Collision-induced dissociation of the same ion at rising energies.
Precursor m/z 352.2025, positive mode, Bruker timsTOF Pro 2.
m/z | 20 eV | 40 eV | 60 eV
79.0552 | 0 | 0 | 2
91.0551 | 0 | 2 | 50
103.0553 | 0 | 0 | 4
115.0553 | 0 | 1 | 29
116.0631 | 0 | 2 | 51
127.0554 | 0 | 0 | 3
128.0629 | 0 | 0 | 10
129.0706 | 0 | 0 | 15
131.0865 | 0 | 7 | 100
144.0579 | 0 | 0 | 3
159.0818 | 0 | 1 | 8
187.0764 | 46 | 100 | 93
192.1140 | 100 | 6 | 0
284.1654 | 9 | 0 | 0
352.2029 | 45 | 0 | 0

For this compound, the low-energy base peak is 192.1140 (C10H14N3O+) and the high-energy base peak is 131.0865 (C10H11+).
Fragmented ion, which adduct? [M+H]+. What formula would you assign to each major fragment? 192.1140 C10H14N3O+, 187.0764 C12H11O2+, 131.0865 C10H11+, 129.0706 C10H9+, 116.0631 C9H8+, 115.0553 C9H7+. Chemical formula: C21H25N3O2. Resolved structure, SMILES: Cc1ccc(C)c2c(C)c(C(=O)N3CCC(Cn4cccn4)CC3)oc12.
